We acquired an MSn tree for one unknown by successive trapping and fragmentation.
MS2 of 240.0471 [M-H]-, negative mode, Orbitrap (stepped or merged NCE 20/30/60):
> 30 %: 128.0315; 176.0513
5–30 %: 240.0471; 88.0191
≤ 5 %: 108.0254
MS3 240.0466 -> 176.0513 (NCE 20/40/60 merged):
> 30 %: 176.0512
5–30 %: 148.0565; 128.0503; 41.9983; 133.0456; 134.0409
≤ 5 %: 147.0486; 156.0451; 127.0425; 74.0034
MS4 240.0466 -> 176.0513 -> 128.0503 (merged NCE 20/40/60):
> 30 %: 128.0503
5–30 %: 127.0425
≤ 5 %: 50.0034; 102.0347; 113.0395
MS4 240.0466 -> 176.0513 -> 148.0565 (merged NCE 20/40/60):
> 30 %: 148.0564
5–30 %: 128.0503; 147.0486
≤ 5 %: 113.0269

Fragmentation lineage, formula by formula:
C11H8F2NO3- -(CHFO2)-> C10H7FNO- -(CHFO)-> C9H6N-
C11H8F2NO3- -(CHFO2)-> C10H7FNO- -(CO)-> C9H7FN-
Formula: C11H9F2NO3
Smiles: O=C(O)C1(C(=O)Nc2c(F)cccc2F)CC1
